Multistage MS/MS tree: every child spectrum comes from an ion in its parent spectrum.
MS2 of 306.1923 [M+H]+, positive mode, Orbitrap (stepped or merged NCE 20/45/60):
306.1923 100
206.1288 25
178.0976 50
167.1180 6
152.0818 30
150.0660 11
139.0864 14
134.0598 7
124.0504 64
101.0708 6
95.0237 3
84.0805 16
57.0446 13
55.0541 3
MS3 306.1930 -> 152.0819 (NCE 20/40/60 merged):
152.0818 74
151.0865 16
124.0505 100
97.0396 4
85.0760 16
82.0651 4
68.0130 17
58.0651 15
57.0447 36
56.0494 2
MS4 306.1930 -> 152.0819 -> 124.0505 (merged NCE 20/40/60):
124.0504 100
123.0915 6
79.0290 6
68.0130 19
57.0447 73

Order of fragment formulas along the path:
C15H24N5O2+ -(C8H14N2O)-> C7H10N3O+ -(C2H4)-> C5H6N3O+
Question: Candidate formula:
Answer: C15H23N5O2
Question: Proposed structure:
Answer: N1(C2CCN(c3cc(OCC)ncn3)CC2)CCCNC1=O
